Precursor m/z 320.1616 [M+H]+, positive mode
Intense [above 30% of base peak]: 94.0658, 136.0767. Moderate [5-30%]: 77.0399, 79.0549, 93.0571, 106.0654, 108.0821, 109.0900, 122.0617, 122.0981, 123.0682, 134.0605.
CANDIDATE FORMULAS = C11H24F3N3O2S (+0.6 ppm), C16H21N3O4 (+3.5 ppm), C10H23F2N3O6 (-3.7 ppm); 32 CHNOPSFCl formulas within 10 ppm
FORMULA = C16H21N3O4
GROUPS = methoxy, aniline nitrogen, benzene ring
SMILES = COC1(c2nnc(COc3cccc(N(C)C)c3)o2)CCOC1
INSTRUMENT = Bruker timsTOF Pro 2
COLLISION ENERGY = 60 eV
CCS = 166.3
